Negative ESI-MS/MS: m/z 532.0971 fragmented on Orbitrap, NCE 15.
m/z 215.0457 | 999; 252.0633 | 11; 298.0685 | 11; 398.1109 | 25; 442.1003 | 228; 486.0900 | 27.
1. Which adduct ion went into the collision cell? [M+HCOO]-
2. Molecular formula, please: C23H16F3N3O6
3. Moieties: carboxylic acid, benzene ring, pyrimidine, trifluoromethyl
4. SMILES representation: Cn1c(=O)oc2cc(-n3cc(C(=O)O)c(=O)n(C4CCc5c4cccc5C(F)(F)F)c3=O)ccc21
5. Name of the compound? Fulacimstat
